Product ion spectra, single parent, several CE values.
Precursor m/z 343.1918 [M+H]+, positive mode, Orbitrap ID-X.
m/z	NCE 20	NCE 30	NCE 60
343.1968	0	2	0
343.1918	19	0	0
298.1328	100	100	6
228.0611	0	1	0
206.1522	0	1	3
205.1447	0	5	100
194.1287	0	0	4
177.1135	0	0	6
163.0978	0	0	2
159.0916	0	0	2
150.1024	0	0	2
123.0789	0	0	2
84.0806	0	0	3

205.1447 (C11H17N4+) becomes the base peak at high energy, while 298.1328 (C12H20N5O2S+) holds that role at low energy.
Fragments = 298.1328 C12H20N5O2S+; 205.1447 C11H17N4+
Formula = C14H26N6O2S
Class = Organic nitrogen compounds > Organonitrogen compounds > Amines
Smiles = Cc1cc(N2CCCCC2)nc(NCCNS(=O)(=O)N(C)C)n1
